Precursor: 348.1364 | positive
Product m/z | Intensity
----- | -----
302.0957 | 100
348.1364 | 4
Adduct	[M+H]+
Neutral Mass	347.1304
Formula	C17H21N3O3S
Fragments	302.0957 C15H16N3O2S+
Rdbe	9
Groups	ester, amide, thiophene, pyrazole
Name	ethyl 2-{[(1-ethyl-1H-pyrazol-3-yl)carbonyl]amino}-4,5,6,7-tetrahydro-1-benzothiophene-3-carboxylate
Smiles	C(=O)(Nc1sc2c(c1C(=O)OCC)CCCC2)c1ccn(CC)n1
Instrument	Orbitrap ID-X
Collision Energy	NCE 15%
